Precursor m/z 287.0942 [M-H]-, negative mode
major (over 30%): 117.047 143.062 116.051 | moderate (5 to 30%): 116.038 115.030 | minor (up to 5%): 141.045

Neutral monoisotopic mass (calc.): 288.1011. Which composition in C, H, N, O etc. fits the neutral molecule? C17H12N4O. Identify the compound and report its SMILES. c1cccc2cc(NC(=O)c3ccc4[nH]cnc4c3)cnc12. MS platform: Bruker timsTOF Pro 2. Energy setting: 60 eV. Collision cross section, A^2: 170.5.
